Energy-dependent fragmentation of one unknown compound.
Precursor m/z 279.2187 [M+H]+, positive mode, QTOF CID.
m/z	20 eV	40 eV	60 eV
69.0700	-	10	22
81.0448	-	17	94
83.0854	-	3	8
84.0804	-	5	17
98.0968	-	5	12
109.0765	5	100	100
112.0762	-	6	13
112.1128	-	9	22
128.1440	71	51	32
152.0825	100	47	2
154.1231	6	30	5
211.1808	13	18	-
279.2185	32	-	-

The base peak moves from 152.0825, C7H10N3O+, at the lowest energy to 109.0765, C6H9N2+, at the highest.
Q: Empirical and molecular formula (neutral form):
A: C15H26N4O
Q: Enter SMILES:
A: C(=O)(NCCCn1cccn1)N1CCCC(C)(C)CC1
